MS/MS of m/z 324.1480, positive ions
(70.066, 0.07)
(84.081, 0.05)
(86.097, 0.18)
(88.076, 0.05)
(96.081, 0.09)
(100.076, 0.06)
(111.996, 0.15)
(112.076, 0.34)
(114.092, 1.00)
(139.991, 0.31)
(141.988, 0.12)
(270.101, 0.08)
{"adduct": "[M+H]+", "neutral_mass": "323.1401", "candidate_formulas": "C16H22ClN3O2 (+2.1 ppm), C15H22N3O3P (+2.6 ppm), C11H23Cl2N7 (+4.7 ppm), C11H19F6N3O (-7.8 ppm), C19H18FN3O (-8.3 ppm); 36 CHNOPSFCl formulas within 10 ppm", "formula": "C16H22ClN3O2", "rdbe": "7", "smiles": "c1ncc(C(=O)N(CC2CC2)CC2CN(C)CCO2)cc1Cl", "instrument": "Bruker timsTOF Pro 2", "collision_energy": "40 eV", "ccs": "184.9"}
